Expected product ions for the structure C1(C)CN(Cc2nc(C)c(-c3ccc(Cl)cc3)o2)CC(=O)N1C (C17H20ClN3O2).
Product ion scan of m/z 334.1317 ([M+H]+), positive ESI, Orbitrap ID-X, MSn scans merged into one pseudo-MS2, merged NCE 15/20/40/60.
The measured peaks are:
mz: 137.015 206.037 102.046 75.023 129.045 119.049 91.054 76.031 138.994 101.039 50.015 51.023 113.107 139.006 74.015 129.010
INTENSITY: 100 73 37 22 11 11 6 5 5 5 4 4 3 2 2 2
ann: - [C11H9ClNO+] - [C6H3+] - - - [C6H4+] - - [C4H2+] [C4H3+] [C6H13N2+] - [C6H2+] -
